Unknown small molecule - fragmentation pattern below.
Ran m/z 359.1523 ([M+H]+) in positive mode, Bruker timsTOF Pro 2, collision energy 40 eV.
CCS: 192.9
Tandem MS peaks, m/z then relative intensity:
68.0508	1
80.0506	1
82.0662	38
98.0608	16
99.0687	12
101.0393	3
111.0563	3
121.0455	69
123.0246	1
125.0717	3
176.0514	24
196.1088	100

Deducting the [M+H]+ adduct from the precursor gives 359.1523 - 1.0073 = 358.1450 Da.
formula_candidates=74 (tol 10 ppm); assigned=C18H19FN4O3; error=+2.5 ppm; rdbe=11
Taking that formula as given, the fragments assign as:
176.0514 C10H7FNO+, loss of C8H13N3O2
98.0608 C5H8NO+, loss of C13H12FN3O2
82.0662 C5H8N+, loss of C13H12FN3O3
Result: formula C18H19FN4O3, SMILES Cn1cc(OC2CN(Cc3ncc(-c4cccc(F)c4)o3)CC2O)cn1
